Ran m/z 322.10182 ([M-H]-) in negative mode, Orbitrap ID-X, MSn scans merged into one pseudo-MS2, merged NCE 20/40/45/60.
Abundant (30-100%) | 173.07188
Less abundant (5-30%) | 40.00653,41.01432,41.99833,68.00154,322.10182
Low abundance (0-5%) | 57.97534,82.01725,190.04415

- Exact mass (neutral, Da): 323.1092
- Annotated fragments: 41.99833 CNO-
- The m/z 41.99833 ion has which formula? CNO-
- What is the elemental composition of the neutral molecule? C18H17N3OS
- Index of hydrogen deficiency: 12
- Functional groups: amide; benzene ring
- Propose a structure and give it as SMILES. Cc1ccccc1-c1nnc(NC(=O)CCc2ccccc2)s1
